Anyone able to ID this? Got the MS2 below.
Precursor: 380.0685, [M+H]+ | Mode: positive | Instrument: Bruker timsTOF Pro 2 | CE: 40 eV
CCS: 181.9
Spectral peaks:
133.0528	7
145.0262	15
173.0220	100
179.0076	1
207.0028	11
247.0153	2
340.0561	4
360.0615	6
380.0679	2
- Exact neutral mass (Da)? 379.0602
- Precursor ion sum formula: C17H13F3N3O2S+
- Product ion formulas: 360.0615 C17H12F2N3O2S+, 340.0561 C17H11FN3O2S+, 145.0262 C7H4F3+
- What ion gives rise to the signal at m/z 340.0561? C17H11FN3O2S+
- Characteristic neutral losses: FH (hydrogen fluoride) to 360.0615
- What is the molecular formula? C17H12F3N3O2S
- What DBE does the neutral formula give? 12
- Structural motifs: amide; methoxy; benzene ring; trifluoromethyl
- Structure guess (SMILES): FC(F)(F)c1ccccc1C(=O)Nc1nc(-c2ccc(OC)cc2)ns1
